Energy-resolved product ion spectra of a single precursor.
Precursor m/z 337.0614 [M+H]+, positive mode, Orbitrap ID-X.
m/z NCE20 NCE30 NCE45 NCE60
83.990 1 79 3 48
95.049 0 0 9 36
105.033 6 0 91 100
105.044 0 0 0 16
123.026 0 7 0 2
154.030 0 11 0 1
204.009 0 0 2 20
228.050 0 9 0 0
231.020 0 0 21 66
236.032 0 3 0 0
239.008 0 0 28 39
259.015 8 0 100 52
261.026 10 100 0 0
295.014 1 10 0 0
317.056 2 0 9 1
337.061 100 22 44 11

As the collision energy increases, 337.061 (C16H12F3N2OS+) gives way to 105.033 (C7H5O+) as the dominant ion.
{"fragments": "259.015 C10H6F3N2OS+; 239.008 C10H5F2N2OS+; 231.020 C9H6F3N2S+; 105.033 C7H5O+", "formula": "C16H11F3N2OS", "smiles": "Cc1cc(C(F)(F)F)nc2sc(C(=O)c3ccccc3)c(N)c12"}
